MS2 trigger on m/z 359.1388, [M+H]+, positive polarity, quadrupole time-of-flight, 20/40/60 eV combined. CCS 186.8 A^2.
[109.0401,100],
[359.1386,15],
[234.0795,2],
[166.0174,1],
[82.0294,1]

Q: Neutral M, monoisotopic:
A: 358.1309
Q: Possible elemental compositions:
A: C17H19ClN6O (+1.8 ppm), C13H25F2N2O3PS (+6.6 ppm), C18H14N8O (+6.9 ppm); 91 CHNOPSFCl formulas within 10 ppm
Q: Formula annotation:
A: C17H19ClN6O
Q: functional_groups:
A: amide; nitrile; pyridine; piperidine; pyrazole; aryl chloride
Q: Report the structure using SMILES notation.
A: Cn1cc(C(=O)NCC2CCN(c3ncc(C#N)cc3Cl)CC2)cn1
Q: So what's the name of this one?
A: N-{[1-(3-chloro-5-cyanopyridin-2-yl)piperidin-4-yl]methyl}-1-methyl-1H-pyrazole-4-carboxamide
